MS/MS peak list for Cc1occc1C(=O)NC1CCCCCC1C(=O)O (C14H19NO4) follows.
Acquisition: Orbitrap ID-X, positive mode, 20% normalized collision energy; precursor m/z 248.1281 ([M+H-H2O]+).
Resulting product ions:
m/z 95.0850 | I 11 | label C7H11+; m/z 109.0279 | I 10 | label C6H5O2+; m/z 123.0799 | I 100 | label C8H11O+; m/z 126.0544 | I 2 | label C6H8NO2+; m/z 248.1277 | I 17 | label C14H18NO3+
